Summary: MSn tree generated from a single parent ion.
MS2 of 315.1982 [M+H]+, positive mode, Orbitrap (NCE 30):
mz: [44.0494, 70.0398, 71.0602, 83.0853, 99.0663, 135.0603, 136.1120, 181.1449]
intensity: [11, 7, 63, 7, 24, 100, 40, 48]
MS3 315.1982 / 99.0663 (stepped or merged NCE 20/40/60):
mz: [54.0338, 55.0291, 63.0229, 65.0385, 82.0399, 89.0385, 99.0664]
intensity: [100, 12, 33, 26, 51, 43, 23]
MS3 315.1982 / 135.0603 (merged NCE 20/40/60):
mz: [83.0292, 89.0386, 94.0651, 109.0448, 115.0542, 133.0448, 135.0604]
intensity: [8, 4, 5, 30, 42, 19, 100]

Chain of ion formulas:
C18H24FN4+, minus C15H17F gives C3H7N4+
C18H24FN4+, minus C9H16N4 gives C9H8F+
Question: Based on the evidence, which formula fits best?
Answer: C18H23FN4
Question: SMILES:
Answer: c1(CNC2CCCCC2)cn(C2CCc3c(F)cccc32)nn1
